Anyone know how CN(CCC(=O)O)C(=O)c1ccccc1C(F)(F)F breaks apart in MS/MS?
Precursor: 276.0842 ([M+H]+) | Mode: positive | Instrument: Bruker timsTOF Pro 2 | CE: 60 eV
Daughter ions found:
Peak m/z,RelativeIntensity,assignment
75.0236,3,
95.0297,12,
125.0204,5,
145.0266,100,C7H4F3+
173.0217,7,C8H4F3O+
